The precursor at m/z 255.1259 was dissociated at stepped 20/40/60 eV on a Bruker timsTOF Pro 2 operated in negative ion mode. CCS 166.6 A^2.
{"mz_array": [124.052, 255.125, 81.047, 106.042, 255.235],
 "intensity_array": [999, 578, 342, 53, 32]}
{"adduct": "[M-H]-", "candidate_formulas": "C14H16N4O (+3.0 ppm), C8H18F2N4O3 (-5.9 ppm), C9H16F4N4 (+8.1 ppm); 14 CHNOPSFCl formulas within 10 ppm", "formula": "C14H16N4O", "precursor_ion": "C14H15N4O-", "smiles": "C1c2ccccc2C(N)C1NC(=O)c1c[nH]c(C)n1"}
